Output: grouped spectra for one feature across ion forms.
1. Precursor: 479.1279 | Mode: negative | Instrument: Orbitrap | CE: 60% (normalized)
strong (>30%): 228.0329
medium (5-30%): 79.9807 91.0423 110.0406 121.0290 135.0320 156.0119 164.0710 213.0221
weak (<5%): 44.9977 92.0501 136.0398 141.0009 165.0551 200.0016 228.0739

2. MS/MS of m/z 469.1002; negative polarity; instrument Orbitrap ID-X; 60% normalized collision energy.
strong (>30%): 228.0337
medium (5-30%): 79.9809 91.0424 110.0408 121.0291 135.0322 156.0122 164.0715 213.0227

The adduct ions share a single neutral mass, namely 434.1297 from 479.1279 as [M+HCOO]-, 434.1308 from 469.1002 as [M+Cl]-.
{"formula": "C21H23FN2O5S", "fragments": "from the [M+Cl]- precursor, 228.0337 C9H10NO4S-; 213.0227 C9H9O4S-; 156.0122 C6H6NO2S-; 121.0291 C7H5O2-; 110.0408 C6H5FN-", "smiles": "CCOC(=O)c1cccc(S(=O)(=O)N2CCC(C(=O)Nc3ccc(F)cc3)CC2)c1"}
